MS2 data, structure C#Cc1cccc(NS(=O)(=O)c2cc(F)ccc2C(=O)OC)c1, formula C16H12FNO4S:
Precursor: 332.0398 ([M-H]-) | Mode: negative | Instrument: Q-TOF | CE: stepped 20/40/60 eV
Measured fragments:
95.0308 (rel. int. 99) <C6H4F->, 114.0352 (rel. int. 42) <C8H4N->, 115.0430 (rel. int. 66) <C8H5N->, 116.0511 (rel. int. 225) <C8H6N->, 142.0299 (rel. int. 84), 188.0510 (rel. int. 132), 208.0578 (rel. int. 370), 235.0446 (rel. int. 182), 236.0524 (rel. int. 293), 268.0786 (rel. int. 247), 300.0144 (rel. int. 157) <C15H7FNO3S->, 332.0402 (rel. int. 999) <C16H11FNO4S->
